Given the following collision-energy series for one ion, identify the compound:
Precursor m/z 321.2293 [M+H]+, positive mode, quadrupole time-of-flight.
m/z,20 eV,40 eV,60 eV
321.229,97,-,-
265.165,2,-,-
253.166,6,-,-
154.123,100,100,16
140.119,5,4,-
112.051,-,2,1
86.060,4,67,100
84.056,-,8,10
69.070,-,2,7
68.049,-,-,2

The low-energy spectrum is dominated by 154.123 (C9H16NO+), the high-energy spectrum by 86.060 (C4H8NO+).
Question: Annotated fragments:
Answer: 154.123 C9H16NO+, 86.060 C4H8NO+
Question: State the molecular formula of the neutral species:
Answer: C17H28N4O2
Question: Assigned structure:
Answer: CC(C)(C)n1cc(NC(=O)C2COCCN2C2CCCC2)cn1
